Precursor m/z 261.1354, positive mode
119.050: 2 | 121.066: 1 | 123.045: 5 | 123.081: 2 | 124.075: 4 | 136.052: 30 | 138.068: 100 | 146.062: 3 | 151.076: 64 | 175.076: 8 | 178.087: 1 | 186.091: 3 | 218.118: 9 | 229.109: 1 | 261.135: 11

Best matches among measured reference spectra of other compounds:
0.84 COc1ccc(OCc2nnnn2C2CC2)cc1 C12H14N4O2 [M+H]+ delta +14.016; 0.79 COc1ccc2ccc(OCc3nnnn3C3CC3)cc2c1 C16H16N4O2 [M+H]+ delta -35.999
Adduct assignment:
[M+H]+
Which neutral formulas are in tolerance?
C8H19F3N4S (-0.5 ppm), C10H17FN4O3 (-1.3 ppm), C13H16N4O2 (+3.1 ppm), C8H17ClN8 (+6.4 ppm), C8H16F4N4O (+8.1 ppm); 12 CHNOPSFCl formulas within 10 ppm
Molecular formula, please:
C13H16N4O2
The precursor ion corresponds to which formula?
C13H17N4O2+
Annotated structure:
COc1cc(C)ccc1OCc1nnnn1C1CC1
Instrument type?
Bruker timsTOF Pro 2
Energy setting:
20 eV
